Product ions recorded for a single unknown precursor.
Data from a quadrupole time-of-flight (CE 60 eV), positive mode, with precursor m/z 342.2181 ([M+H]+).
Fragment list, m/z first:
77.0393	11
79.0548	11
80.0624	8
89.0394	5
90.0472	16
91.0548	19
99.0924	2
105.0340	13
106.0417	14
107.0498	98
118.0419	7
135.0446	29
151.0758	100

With [M+H]+ as the ion type, we get M = 342.2181 - 1.0073 = 341.2108.
formula_candidates=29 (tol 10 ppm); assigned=C20H27N3O2; error=+1.5 ppm; rdbe=9
Identify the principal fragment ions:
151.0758 C9H11O2+, loss of C11H17N3
135.0446 C8H7O2+, loss of C12H21N3
107.0498 C7H7O+, loss of C13H21N3O; hydroxybenzyl
105.0340 C7H5O+, loss of C13H23N3O
91.0548 C7H7+, loss of C13H21N3O2; benzyl/tropylium
90.0472 C7H6+, loss of C13H22N3O2
79.0548 C6H7+, loss of C14H21N3O2
Confirmed: COc1ccc(CN2CCN(CCc3ccncc3)CC2)cc1OC (C20H27N3O2).
